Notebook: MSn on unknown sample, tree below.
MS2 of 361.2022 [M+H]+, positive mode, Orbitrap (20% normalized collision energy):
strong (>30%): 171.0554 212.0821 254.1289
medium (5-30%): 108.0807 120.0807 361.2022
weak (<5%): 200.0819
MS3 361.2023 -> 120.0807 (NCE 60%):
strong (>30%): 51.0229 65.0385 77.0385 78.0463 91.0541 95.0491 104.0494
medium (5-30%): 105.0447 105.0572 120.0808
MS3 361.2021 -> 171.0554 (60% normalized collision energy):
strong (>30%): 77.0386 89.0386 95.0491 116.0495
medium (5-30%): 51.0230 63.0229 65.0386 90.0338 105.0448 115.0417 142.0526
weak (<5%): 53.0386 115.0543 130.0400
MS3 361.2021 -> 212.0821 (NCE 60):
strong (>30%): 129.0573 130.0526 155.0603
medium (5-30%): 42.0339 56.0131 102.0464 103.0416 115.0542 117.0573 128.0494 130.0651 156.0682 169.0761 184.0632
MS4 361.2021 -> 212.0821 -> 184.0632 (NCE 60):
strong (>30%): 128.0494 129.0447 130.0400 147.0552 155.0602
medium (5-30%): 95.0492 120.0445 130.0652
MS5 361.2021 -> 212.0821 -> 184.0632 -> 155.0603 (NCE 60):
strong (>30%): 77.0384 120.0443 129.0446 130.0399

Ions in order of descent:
C22H25N4O+ -(C14H15N3O)-> C8H10N+
C22H25N4O+ -(C12H18N2)-> C10H7N2O+
C22H25N4O+ -(C10H15N)-> C12H10N3O+ -(CH2N)-> C11H8N2O+ -(CHO)-> C10H7N2+
- Empirical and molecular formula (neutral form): C22H24N4O
- Canonical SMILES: CN(c1ccccc1)C1CCN(C(=O)c2ccnn2-c2ccccc2)CC1
